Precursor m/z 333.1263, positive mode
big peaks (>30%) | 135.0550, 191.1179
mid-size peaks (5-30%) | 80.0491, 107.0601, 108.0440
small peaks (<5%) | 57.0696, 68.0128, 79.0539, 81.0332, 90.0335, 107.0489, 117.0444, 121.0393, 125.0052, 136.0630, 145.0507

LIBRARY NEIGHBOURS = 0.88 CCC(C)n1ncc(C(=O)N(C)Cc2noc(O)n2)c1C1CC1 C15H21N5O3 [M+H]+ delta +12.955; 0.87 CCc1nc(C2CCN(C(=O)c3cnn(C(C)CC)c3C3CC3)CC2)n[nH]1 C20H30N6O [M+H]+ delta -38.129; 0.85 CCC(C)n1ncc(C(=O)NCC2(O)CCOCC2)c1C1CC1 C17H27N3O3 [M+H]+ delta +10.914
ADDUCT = [M+H]+
FORMULA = C17H20N2O3S
SMILES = c1(S(=O)(=O)NN=Cc2ccc(OCCCC)cc2)ccccc1
INSTRUMENT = Orbitrap ID-X
COLLISION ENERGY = NCE 60
